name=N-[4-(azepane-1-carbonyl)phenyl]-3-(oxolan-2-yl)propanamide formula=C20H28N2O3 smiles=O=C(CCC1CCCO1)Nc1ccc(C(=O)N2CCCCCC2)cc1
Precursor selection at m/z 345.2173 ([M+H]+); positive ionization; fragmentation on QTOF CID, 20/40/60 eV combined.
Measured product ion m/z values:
│ mass │ abundance % │
│ 219.1499 │ 100 │
│ 120.0448 │ 100 │
│ 345.2174 │ 79 │
│ 127.0757 │ 31 │
│ 85.0284 │ 18 │
│ 92.0496 │ 14 │
│ 81.0698 │ 11 │
│ 246.1128 │ 6 │
